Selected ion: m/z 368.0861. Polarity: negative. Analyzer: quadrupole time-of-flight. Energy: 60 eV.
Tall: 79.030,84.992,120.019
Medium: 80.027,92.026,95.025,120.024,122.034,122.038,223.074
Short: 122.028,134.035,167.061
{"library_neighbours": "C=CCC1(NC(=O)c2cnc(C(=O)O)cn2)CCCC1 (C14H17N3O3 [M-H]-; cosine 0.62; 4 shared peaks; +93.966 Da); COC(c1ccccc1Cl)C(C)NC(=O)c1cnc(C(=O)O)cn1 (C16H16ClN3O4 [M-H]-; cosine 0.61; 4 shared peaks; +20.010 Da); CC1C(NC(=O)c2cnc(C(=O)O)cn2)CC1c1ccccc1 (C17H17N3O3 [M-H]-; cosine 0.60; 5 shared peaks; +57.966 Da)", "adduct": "[M-H]-", "candidate_formulas": "C16H14F3N3O4 (-0.7 ppm), C14H25ClNO4PS (+0.9 ppm), C16H17ClF5NO (+4.0 ppm), C8H22Cl2FN7O2S (+4.6 ppm), C10H21ClN7O2PS (+8.2 ppm); 129 CHNOPSFCl formulas within 10 ppm", "formula": "C16H14F3N3O4", "fragments": "134.035 C6H4N3O-; 122.034 C5H4N3O-; 120.019 C5H2N3O-; 95.025 C4H3N2O-; 79.030 C4H3N2-", "rdbe": "10", "smiles": "c1cc(C(C)(C)NC(=O)c2cnc(C(=O)O)cn2)ccc1OC(F)(F)F", "name": "5-({2-[4-(trifluoromethoxy)phenyl]propan-2-yl}carbamoyl)pyrazine-2-carboxylic acid"}
